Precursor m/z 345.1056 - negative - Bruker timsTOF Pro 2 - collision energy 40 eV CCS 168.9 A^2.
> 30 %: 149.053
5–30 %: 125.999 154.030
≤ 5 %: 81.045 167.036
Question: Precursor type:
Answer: [M-H]-
Question: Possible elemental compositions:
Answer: C14H15FN8S (+1.3 ppm), C12H17F2N6O2P (+2.9 ppm), C13H16F6N2O2 (+3.7 ppm), C12H27ClN2O3S2 (-6.6 ppm), C18H16F6 (-7.9 ppm); 88 CHNOPSFCl formulas within 10 ppm
Question: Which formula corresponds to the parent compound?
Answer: C14H15FN8S
Question: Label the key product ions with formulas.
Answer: 125.999 C3H2N4S-
Question: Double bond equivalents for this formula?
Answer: 11
Question: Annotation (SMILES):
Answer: Cc1ccc(F)c(-n2nnnc2CSc2nnc(N)n2C2CC2)c1
